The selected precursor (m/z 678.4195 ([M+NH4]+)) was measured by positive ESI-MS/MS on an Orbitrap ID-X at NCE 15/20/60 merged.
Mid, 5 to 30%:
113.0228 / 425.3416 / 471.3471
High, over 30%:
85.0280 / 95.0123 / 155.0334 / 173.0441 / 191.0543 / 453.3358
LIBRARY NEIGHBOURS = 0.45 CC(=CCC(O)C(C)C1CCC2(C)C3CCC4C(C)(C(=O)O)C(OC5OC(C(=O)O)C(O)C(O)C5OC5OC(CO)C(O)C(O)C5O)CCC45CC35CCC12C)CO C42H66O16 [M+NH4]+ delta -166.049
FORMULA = C37H56O10
FRAGMENTS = 191.0543 C7H11O6+; 173.0441 C7H9O5+; 155.0334 C7H7O4+
RDBE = 10
SMILES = COC(=O)C1OC(OC2CCC3(C)C(CCC4(C)C3CC=C3C5CC(C)(C)CCC5(C(=O)O)CCC34C)C2(C)C=O)C(O)C(O)C1O
NAME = gypsogenin-3-O-glucuronide
MAIN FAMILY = Caryophyllaceae
